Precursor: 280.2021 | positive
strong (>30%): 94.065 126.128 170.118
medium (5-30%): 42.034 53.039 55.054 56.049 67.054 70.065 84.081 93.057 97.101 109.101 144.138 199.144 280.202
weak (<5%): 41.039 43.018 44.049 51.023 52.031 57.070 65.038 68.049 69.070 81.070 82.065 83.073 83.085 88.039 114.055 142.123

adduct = [M+H]+
candidate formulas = C15H25N3O2 (+0.5 ppm), C12H26FN3O3 (-3.6 ppm), C10H26ClN7 (+3.6 ppm); 4 CHNOPSFCl formulas within 5 ppm
formula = C15H25N3O2
fragments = 170.118 C9H16NO2+; 144.138 C8H18NO+; 126.128 C8H16N+; 94.065 C6H8N+; 84.081 C5H10N+; 56.049 C3H6N+; 55.054 C4H7+; 53.039 C4H5+
diagnostic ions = 84.081 = tetrahydropyridinium (piperidine type)
smiles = CCC1(CO)CCN(C(=O)NCc2cccn2C)CC1
instrument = Orbitrap ID-X, MSn scans merged into one pseudo-MS2
collision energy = stepped or merged NCE 15/20/40/60
